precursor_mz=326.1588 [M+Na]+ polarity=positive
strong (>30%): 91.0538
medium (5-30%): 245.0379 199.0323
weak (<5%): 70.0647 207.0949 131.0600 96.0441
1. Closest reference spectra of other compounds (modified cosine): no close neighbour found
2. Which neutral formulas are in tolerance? C15H21N5O2 (+0.2 ppm), C7H23ClFN9O (-0.8 ppm), C15H29NOS2 (+1.7 ppm), C10H22ClN9 (+3.0 ppm); 9 CHNOPSFCl formulas within 5 ppm
3. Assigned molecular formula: C15H21N5O2
4. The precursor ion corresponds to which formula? C15H21N5NaO2+
5. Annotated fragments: 91.0538 C7H7+
6. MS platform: Orbitrap ID-X
7. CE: 60% (normalized)
